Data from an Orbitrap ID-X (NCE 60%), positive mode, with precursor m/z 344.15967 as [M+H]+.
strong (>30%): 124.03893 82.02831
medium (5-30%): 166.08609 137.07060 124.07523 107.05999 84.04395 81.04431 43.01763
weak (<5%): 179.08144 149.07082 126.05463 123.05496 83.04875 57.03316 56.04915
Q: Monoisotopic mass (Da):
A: 343.1532
Q: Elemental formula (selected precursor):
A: C18H22N3O4+
Q: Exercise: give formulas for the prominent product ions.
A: 166.08609 C9H12NO2+, 124.03893 C6H6NO2+, 82.02831 C4H4NO+
Q: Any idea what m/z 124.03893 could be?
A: C6H6NO2+
Q: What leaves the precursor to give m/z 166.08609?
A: C9H10N2O2
Q: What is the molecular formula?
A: C18H21N3O4
Q: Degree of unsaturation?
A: 10
Q: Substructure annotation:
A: amide; pyridine
Q: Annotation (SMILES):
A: Cc1noc(C)c1C(=O)N1CC(Oc2cc(C)n(C3CC3)c(=O)c2)C1
